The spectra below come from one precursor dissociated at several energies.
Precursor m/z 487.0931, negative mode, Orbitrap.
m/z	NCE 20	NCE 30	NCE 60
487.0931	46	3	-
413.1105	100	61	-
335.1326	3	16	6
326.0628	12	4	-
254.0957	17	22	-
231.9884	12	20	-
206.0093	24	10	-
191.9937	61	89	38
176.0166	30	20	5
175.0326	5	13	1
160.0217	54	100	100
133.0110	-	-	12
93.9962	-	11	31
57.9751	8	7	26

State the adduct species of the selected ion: [M-H]-. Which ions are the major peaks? 326.0628 C13H16N3O3S2-; 254.0957 C11H16N3O2S-; 93.9962 CH4NO2S-; 57.9751 CNS-. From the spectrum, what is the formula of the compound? C22H24N4O3S3. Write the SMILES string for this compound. CS(=O)(=O)N1CCN(c2ccccc2NC(=O)CSc2nc(-c3ccccc3)cs2)CC1. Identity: N-{2-[4-(methylsulfonyl)-1-piperazinyl]phenyl}-2-[(4-phenyl-1,3-thiazol-2-yl)sulfanyl]acetamide.
